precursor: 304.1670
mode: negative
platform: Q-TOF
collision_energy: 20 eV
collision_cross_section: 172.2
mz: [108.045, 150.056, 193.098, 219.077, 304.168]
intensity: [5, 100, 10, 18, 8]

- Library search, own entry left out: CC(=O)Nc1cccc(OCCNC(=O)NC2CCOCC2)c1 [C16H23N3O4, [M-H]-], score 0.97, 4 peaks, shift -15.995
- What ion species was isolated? [M-H]-
- Molecular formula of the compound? C16H23N3O3
- Determine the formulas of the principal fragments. 219.077 C11H11N2O3-, 193.098 C10H13N2O2-, 150.056 C8H8NO2-, 108.045 C6H6NO-
- 2D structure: CC(=O)Nc1cccc(OCCNC(=O)NC2CCCC2)c1
